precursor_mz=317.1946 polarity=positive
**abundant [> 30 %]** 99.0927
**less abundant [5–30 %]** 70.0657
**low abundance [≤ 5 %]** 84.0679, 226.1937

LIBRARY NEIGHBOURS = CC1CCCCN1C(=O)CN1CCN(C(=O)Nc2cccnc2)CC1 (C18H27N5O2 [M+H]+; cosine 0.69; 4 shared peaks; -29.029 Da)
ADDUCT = [M+Na]+
CANDIDATE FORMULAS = C15H26N4O2 (-0.7 ppm), C10H27ClN8 (+2.2 ppm), C12H27FN4O3 (-4.6 ppm), C13H31N2O3P (-6.3 ppm), C11H22N10 (+8.5 ppm); 11 CHNOPSFCl formulas within 10 ppm
FORMULA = C15H26N4O2
RDBE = 5
GROUPS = tertiary amine, urea, piperazine
SMILES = CC(NC(=O)N1CCN(Cc2ccon2)CC1)C(C)(C)C
INSTRUMENT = Bruker timsTOF Pro 2
COLLISION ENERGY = 40 eV
CCS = 174.7
